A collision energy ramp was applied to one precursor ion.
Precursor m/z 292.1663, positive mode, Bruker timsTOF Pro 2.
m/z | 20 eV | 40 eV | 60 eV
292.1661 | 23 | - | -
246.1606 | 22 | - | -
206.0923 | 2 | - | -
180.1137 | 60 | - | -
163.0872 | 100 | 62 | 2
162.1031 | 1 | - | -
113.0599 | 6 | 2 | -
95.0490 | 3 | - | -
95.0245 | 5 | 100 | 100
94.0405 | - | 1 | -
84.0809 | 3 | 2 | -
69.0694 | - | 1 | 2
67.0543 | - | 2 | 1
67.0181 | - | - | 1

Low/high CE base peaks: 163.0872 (C9H11N2O+) / 95.0245 (C4H3N2O+).
ADDUCT: [M+H]+
FRAGMENTS: 246.1606 C14H20N3O+; 180.1137 C9H14N3O+; 163.0872 C9H11N2O+; 95.0245 C4H3N2O+
FORMULA: C15H21N3O3
SMILES: CC(NC(=O)c1ccn(C2CCCC2)n1)(C(=O)O)C1CC1
